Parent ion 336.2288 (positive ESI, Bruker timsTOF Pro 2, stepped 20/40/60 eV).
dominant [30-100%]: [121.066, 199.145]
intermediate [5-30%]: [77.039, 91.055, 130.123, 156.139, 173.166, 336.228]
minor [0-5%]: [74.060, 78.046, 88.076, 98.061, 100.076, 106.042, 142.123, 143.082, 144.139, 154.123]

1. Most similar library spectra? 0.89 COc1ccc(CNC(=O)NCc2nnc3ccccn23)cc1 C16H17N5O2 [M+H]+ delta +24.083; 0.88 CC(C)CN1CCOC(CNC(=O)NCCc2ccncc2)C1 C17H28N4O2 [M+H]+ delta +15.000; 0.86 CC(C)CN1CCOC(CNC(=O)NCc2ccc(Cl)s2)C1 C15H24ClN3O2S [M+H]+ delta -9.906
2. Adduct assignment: [M+H]+
3. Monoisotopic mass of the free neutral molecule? 335.2209
4. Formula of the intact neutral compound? C18H29N3O3
5. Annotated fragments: 199.145 C10H19N2O2+; 173.166 C9H21N2O+; 156.139 C9H18NO+; 143.082 C6H11N2O2+; 130.123 C7H16NO+; 121.066 C8H9O+; 91.055 C7H7+; 77.039 C6H5+
6. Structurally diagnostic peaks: 121.066 = methoxybenzyl; 100.076 = methylene-morpholinium; 91.055 = benzyl/tropylium; 77.039 = phenyl
7. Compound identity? 3-[(4-methoxyphenyl)methyl]-1-{[4-(2-methylpropyl)morpholin-2-yl]methyl}urea
8. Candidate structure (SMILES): COc1ccc(CNC(=O)NCC2CN(CC(C)C)CCO2)cc1
